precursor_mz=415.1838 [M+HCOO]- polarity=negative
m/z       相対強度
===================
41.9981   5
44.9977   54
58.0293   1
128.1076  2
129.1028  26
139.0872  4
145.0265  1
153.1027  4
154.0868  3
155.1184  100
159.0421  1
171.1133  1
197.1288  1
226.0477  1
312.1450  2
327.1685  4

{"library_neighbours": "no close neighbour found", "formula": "C19H25F3N2O2", "diagnostic_ions": "41.9981 = cyanate", "groups": "amide, benzene ring, trifluoromethyl", "smiles": "CCC(C)C(NC(C)=O)C(=O)NC1CC(c2ccc(C(F)(F)F)cc2)C1", "instrument": "Orbitrap ID-X", "collision_energy": "NCE 60%"}
